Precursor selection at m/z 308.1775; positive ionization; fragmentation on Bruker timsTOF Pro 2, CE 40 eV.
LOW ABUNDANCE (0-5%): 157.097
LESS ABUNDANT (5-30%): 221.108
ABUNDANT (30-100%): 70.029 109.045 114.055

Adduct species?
[M+H]+
Neutral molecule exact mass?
307.1696
Determine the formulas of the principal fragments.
221.108 C12H14FN2O+; 157.097 C7H13N2O2+; 114.055 C5H8NO2+; 109.045 C7H6F+; 70.029 C3H4NO+
Annotation, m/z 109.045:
C7H6F+
From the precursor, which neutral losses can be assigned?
C4H9NO (morpholine) to 221.108
MolecularFormula:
C16H22FN3O2
Detected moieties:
tertiary amine, urea, benzene ring, piperazine, morpholine, aryl fluoride
Canonical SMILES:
c1ccc(CN2CCN(C(=O)N3CCOCC3)CC2)cc1F
